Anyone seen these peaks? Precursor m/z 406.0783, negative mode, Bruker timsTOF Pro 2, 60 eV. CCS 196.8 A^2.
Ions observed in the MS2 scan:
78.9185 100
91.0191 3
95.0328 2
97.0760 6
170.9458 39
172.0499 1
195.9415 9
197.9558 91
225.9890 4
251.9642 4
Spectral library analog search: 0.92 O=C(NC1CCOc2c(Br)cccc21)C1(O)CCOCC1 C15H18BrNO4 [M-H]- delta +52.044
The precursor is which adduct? [M-H]-
Monoisotopic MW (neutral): 407.0845
Anyone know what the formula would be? C18H22BrN3O3
MS2 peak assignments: 197.9558 C7H5BrNO-, 195.9415 C7H3BrNO-, 170.9458 C6H4BrO-, 97.0760 C5H9N2-, 78.9185 Br-
Please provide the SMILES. CC(C)(C)c1noc(CCC(=O)NC2CCOc3c(Br)cccc32)n1
